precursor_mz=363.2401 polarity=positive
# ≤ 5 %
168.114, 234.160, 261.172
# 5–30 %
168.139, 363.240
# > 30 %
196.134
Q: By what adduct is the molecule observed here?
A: [M+H]+
Q: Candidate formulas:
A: C16H31FN4O4 (-0.3 ppm), C19H30N4O3 (+2.9 ppm), C14H30F4N4O2 (+6.4 ppm), C12H27FN10O2 (+7.1 ppm); 21 CHNOPSFCl formulas within 10 ppm
Q: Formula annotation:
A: C19H30N4O3
Q: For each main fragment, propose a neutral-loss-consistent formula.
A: 261.172 C14H21N4O+; 196.134 C11H18NO2+; 168.139 C10H18NO+
Q: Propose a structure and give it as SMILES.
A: CC(C)(C)C(=O)N1CCCC(C(=O)Nc2cc(C3CCOCC3)[nH]n2)C1
Q: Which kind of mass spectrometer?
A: Bruker timsTOF Pro 2
Q: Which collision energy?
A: 20 eV
Q: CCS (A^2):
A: 187.5
